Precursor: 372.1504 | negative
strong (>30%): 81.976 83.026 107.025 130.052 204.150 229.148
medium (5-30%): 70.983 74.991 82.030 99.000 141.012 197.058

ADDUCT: [M-H]-
FORMULA: C18H23N5O2S
RDBE: 10
SMILES: CC(=O)Nc1nc(C(=O)Nc2cccc(CN3CCN(C)CC3)c2)cs1
NAME: 2-acetamido-N-{3-[(4-methylpiperazin-1-yl)methyl]phenyl}-1,3-thiazole-4-carboxamide
INSTRUMENT: Bruker timsTOF Pro 2
COLLISION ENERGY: 60 eV
CCS: 205.1
